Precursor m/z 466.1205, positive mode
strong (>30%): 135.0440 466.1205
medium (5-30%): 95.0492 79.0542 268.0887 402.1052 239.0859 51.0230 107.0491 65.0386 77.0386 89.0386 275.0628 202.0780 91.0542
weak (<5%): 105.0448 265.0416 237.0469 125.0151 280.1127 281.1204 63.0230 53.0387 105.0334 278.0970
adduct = [M+H]+
neutral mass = 465.1132
formula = C29H20ClNO3
diagnostic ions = 125.0151 = chlorobenzyl, 105.0334 = benzoyl, 91.0542 = benzyl/tropylium, 77.0386 = phenyl
smiles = N1(Cc2cccc(C(=O)O)c2)C(=O)C(=C(c2ccccc2)c2ccc(Cl)cc2)c2ccccc21
instrument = Orbitrap ID-X, MSn scans merged into one pseudo-MS2
collision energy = stepped or merged NCE 20/40/45/60
